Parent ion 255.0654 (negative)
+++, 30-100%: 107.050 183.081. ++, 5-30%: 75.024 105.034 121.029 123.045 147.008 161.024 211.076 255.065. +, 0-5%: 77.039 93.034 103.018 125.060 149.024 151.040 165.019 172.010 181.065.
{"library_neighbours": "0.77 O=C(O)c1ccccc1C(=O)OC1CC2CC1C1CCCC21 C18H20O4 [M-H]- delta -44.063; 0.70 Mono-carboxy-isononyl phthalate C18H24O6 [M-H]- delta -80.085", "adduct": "[M-H]-", "candidate_formulas": "C16H13FS (+1.9 ppm), C8H9FN6O3 (+2.6 ppm), C13H14F2OS (-2.6 ppm), C6H11F3N6S (+3.4 ppm), C15H12O4 (-3.4 ppm); 15 CHNOPSFCl formulas within 5 ppm", "formula": "C15H12O4", "fragments": "183.081 C13H11O-, 121.029 C7H5O2-, 107.050 C7H7O-, 105.034 C7H5O-, 75.024 C6H3-", "class": "Benzenoids > Benzene and substituted derivatives > Benzoic acids and derivatives", "name": "Monobenzyl phthalate", "smiles": "C(OC(=O)c1ccccc1C(=O)O)c1ccccc1", "instrument": "Orbitrap ID-X", "collision_energy": "stepped or merged NCE 20/30/60"}
